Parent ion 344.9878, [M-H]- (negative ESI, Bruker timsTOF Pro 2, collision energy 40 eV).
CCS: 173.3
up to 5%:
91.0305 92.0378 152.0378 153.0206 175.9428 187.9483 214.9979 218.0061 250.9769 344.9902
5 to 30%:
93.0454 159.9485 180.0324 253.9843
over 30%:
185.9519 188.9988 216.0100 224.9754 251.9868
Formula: C13H12Cl2N2O3S
Smiles: CCOc1cc(Cl)c(S(=O)(=O)Nc2cccnc2)cc1Cl
